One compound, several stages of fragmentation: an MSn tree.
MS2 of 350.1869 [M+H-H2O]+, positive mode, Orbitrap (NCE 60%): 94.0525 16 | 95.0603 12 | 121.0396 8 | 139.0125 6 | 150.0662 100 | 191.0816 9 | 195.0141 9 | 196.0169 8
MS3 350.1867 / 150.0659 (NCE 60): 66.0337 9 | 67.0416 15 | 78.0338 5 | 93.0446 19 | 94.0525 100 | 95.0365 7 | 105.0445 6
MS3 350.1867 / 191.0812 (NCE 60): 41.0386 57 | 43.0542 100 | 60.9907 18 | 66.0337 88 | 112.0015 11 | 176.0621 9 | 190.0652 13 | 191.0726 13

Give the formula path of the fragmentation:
C21H24N3O2+, minus C14H16O gives C7H8N3O+
C21H24N3O2+, minus C11H13N gives C10H11N2O2+
What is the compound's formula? C21H25N3O3. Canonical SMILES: CC(C)C(=O)Nc1cc(C(=O)N2CCC(O)(c3ccccc3)CC2)ccn1.
